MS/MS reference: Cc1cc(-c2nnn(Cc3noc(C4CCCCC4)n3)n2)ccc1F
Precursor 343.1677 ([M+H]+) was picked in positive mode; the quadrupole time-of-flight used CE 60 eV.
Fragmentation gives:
m/z 136.056[100]  134.040[11]  109.045[41] [C7H6F+]  95.086[32]  93.070[3] [C7H9+]  83.086[7] [C6H11+]  83.029[8].
